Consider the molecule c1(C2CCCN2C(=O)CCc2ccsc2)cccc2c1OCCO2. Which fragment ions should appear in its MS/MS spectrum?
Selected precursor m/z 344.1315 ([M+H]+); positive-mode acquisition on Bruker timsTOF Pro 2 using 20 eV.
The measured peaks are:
#m/z (Th)	norm. int.
344.1322	1.000
70.0653	0.485
189.0919	0.348
208.0798	0.323
206.1184	0.264
139.0219	0.056
CCS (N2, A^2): 177.8
